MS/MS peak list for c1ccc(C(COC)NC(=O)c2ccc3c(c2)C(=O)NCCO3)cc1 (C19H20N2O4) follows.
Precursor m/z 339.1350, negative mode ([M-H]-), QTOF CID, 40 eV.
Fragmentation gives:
238.0878/100
93.0344/42
162.0559/41
204.0685/14
307.1094/11
135.0444/8
120.0236/7
292.0840/5
174.0567/5
185.0348/5
170.0619/4
118.0673/4
144.0436/4
144.0548/3
189.0443/3
239.0819/3
118.0318/3
192.0807/3
